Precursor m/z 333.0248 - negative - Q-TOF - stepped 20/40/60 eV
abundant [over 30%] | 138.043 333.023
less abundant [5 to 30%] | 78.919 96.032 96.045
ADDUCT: [M-H]-
FORMULA: C15H15BrN2O2
FRAGMENTS: 138.043 C6H6N2O2-, 96.045 C5H6NO-, 96.032 C4H4N2O-, 78.919 Br-
SMILES: Cc1cc(CC(=O)NC2CCc3cc(Br)ccc32)no1
